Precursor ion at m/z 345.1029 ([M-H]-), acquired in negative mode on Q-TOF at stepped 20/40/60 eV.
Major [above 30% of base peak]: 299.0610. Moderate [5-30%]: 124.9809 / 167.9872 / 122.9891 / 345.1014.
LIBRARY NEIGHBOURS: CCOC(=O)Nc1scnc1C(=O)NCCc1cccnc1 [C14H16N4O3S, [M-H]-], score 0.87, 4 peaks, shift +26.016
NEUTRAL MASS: 346.1100
FORMULA: C16H18N4O3S
SMILES: C1CC1(CNC(=O)c1ncsc1NC(=O)OCC)c1ccncc1
